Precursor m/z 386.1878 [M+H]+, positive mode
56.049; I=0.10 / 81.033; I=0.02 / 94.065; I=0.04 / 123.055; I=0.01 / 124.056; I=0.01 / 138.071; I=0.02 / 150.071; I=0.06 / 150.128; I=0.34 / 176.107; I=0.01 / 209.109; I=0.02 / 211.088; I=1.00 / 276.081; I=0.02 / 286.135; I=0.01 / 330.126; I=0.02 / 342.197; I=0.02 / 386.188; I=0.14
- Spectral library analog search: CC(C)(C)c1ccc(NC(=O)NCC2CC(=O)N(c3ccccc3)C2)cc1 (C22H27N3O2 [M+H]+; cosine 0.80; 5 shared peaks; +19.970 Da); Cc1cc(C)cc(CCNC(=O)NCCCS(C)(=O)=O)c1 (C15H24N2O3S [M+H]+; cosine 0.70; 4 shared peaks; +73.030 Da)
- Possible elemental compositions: C21H24FN3O3 (+0.9 ppm), C17H23N9S (+2.1 ppm), C18H28ClF4NO (+2.5 ppm), C16H24F5N3O2 (+4.3 ppm); 37 CHNOPSFCl formulas within 5 ppm
- Neutral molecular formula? C21H24FN3O3
- Tentative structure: CC(C)(C)c1ccc(NC(=O)NCC2CN(c3ccc(F)cc3)C(=O)O2)cc1
- MS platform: Orbitrap ID-X
- Energy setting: NCE 20
